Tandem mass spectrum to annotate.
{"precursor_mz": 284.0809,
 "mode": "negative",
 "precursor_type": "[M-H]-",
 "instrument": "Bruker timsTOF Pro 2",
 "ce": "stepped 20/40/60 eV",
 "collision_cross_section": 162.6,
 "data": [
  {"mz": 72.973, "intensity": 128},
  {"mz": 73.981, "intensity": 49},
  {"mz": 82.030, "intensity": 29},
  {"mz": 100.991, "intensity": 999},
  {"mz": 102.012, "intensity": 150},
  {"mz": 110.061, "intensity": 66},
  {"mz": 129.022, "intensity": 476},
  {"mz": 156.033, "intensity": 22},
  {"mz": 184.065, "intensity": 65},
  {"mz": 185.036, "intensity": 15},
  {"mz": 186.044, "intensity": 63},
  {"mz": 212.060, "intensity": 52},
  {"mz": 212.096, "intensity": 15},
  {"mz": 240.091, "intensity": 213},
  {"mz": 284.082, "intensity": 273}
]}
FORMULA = C12H16ClN3O3
SMILES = OC(=O)CN(C(=O)c1c(Cl)cnn1CC)C1CCC1
